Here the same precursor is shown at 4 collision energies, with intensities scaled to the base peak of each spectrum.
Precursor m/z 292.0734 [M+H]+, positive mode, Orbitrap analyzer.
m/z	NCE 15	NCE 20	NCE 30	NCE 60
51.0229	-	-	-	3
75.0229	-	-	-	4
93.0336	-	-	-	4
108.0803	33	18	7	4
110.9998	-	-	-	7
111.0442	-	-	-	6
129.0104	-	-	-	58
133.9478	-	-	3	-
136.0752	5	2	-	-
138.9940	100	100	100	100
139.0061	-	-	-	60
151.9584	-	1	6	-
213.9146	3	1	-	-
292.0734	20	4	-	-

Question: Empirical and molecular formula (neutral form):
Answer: C15H14ClNO3
Question: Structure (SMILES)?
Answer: Cc1cc(CC(=O)O)n(C)c1C(=O)c1ccc(Cl)cc1
Question: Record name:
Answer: zomepirac
